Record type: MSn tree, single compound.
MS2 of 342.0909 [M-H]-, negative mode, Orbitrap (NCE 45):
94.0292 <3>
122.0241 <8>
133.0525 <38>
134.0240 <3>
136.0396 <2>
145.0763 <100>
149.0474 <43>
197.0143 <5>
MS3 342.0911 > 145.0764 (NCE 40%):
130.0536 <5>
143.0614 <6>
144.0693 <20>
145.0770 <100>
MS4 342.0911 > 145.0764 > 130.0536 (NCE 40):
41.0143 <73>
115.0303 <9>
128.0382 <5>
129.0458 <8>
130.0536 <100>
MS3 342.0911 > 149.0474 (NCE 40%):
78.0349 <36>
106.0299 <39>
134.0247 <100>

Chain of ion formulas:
C17H16N3O3S- -(C8H7NO3S)-> C9H9N2- -(CH3)-> C8H6N2-
What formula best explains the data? C17H17N3O3S. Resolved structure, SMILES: CC(=O)Nc1ccc(S(=O)(=O)n2cnc3cc(C)c(C)cc32)cc1.
